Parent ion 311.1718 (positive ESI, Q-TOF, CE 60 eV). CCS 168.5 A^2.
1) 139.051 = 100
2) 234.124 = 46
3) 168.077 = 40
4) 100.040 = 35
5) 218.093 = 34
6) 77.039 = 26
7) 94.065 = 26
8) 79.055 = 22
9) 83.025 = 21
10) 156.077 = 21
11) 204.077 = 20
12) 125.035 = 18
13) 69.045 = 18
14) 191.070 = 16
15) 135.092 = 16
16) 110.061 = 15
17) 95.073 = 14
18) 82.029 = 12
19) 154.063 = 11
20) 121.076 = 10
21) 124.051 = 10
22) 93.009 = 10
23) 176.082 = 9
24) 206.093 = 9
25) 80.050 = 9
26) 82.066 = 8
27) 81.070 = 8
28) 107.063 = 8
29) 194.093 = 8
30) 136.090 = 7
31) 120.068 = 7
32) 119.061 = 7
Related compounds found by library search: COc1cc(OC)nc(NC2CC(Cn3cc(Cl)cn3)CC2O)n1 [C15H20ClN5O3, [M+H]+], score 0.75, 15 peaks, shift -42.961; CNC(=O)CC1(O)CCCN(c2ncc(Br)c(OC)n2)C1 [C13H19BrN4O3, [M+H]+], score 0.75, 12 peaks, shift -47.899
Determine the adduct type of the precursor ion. [M+H]+
What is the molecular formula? C14H22N4O4
Assign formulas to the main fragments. 234.124 C12H16N3O2+; 218.093 C11H12N3O2+; 168.077 C7H10N3O2+; 156.077 C6H10N3O2+; 139.051 C6H7N2O2+; 100.040 C4H6NO2+; 94.065 C6H8N+; 79.055 C6H7+
Compute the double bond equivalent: 6
Please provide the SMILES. CNC(=O)CC1(O)CCCN(c2nc(OC)cc(OC)n2)C1
